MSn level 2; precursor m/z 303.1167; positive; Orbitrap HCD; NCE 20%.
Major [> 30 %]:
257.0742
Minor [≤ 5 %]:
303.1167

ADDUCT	[M+H]+
FORMULA	C16H18N2O2S
FRAGMENTS	257.0742 C14H13N2OS+
